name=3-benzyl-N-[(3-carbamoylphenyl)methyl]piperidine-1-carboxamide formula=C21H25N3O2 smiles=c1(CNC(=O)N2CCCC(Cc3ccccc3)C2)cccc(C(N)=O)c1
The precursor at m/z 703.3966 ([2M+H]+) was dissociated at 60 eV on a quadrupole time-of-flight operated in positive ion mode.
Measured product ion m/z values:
(335.175,1.00);(176.144,1.00);(174.128,0.31);(160.040,0.14);(292.172,0.10);(202.123,0.06);(291.186,0.06);(317.165,0.05);(91.055,0.04);(117.070,0.04)
Ion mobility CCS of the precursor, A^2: 255.2
